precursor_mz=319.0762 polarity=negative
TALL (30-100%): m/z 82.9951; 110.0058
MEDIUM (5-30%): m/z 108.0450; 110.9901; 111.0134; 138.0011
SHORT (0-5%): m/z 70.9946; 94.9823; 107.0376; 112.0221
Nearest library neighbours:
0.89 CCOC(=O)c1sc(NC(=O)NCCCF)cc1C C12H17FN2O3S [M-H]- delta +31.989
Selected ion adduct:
[M-H]-
Formula:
C15H16N2O4S
Any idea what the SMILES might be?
c1(C)cc(NC(=O)c2c[nH]c(C)cc2=O)sc1C(=O)OCC
Instrument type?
Bruker timsTOF Pro 2
Energy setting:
60 eV
CCS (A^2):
189.0
